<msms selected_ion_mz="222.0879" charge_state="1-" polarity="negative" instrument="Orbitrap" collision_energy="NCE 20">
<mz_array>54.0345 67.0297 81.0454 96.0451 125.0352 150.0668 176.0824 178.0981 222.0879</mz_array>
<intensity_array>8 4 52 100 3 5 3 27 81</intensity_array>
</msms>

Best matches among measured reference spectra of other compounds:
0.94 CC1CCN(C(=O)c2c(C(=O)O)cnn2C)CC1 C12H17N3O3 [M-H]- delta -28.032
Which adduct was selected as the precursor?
[M-H]-
Which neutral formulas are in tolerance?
C8H15F2N3S (-1.3 ppm), C5H14ClN7O (+1.5 ppm), C10H13N3O3 (-2.3 ppm)
From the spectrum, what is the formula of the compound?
C10H13N3O3
Fragment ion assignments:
178.0981 C9H12N3O-; 96.0451 C5H6NO-; 81.0454 C4H5N2-
2D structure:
Cn1nccc1C(=O)N1CCCC1C(=O)O
